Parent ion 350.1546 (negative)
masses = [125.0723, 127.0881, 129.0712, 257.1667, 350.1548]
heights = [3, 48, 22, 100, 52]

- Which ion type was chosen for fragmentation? [M-H]-
- Anyone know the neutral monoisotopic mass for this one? 351.1617
- Give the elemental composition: C17H25N3O3S
- SMILES: CNS(=O)(=O)N1CCC(C(=O)NC2CCc3cc(C)ccc32)CC1
- Identified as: N-(5-methyl-2,3-dihydro-1H-inden-1-yl)-1-(methylsulfamoyl)piperidine-4-carboxamide
- Which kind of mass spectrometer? Bruker timsTOF Pro 2
- Which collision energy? stepped 20/40/60 eV
- Collision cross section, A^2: 185.5
